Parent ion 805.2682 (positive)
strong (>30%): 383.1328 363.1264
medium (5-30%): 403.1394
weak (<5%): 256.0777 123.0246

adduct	[2M+H]+
formula	C20H17F3N4O2
fragments	123.0246 C7H4FO+
smiles	Cc1ccc(C(=O)Nc2c(C(F)F)n[nH]c2C)cc1NC(=O)c1ccccc1F
instrument	Bruker timsTOF Pro 2
collision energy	40 eV
ccs	286.9
